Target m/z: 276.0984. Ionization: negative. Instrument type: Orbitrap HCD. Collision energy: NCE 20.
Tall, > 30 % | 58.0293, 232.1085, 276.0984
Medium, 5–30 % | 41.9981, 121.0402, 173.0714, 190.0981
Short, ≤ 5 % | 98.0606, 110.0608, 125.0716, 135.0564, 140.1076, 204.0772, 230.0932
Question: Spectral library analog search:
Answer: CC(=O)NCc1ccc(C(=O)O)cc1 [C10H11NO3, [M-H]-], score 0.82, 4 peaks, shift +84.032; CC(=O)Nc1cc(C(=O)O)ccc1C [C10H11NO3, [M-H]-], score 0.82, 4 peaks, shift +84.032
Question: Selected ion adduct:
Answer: [M-H]-
Question: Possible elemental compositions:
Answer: C9H19F3NO3P (+0.8 ppm), C13H15N3O4 (-2.1 ppm), C8H15F4N3O3 (+2.6 ppm); 10 CHNOPSFCl formulas within 5 ppm
Question: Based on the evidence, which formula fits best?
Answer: C13H15N3O4
Question: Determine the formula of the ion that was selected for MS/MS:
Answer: C13H14N3O4-
Question: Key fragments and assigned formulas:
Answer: 232.1085 C12H14N3O2-; 190.0981 C10H12N3O-; 173.0714 C10H9N2O-; 121.0402 C6H5N2O-; 98.0606 C5H8NO-; 58.0293 C2H4NO-; 41.9981 CNO-
Question: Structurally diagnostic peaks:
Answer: 41.9981 = cyanate
Question: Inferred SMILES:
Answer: CC(=O)NC1CCN(C(=O)c2ccc(C(=O)O)nc2)C1
